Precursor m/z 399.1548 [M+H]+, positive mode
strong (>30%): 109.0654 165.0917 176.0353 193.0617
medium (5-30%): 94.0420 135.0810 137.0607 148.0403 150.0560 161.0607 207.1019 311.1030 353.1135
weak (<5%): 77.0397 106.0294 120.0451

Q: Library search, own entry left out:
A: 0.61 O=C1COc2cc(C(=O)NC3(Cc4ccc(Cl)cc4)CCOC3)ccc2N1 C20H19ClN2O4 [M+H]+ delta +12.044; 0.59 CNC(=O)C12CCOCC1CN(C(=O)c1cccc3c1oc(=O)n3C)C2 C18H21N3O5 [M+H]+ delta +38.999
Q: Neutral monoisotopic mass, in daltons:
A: 398.1478
Q: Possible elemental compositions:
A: C21H22N2O6 (-0.7 ppm), C16H28ClFN2O4S (+8.3 ppm), C19H24ClF5O (+9.9 ppm); 147 CHNOPSFCl formulas within 10 ppm
Q: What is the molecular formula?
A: C21H22N2O6
Q: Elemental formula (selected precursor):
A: C21H23N2O6+
Q: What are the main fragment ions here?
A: 193.0617 C9H9N2O3+; 176.0353 C9H6NO3+; 165.0917 C10H13O2+
Q: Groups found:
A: ester, amide, lactam, methoxy, benzene ring
Q: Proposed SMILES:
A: CCOC(=O)CC(NC(=O)c1ccc2c(c1)OCC(=O)N2)c1cccc(OC)c1
Q: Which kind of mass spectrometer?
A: Bruker timsTOF Pro 2
Q: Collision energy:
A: 20/40/60 eV combined
Q: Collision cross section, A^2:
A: 202.7
